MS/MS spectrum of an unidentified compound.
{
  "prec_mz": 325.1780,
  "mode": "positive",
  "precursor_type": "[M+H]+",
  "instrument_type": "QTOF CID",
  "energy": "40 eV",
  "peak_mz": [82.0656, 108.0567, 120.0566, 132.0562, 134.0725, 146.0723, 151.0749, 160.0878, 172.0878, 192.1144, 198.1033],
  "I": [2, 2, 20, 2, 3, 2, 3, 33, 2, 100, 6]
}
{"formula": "C17H20N6O", "smiles": "COC1CC(CNc2cc(C)nc(C#N)c2)N(c2ccncn2)C1"}
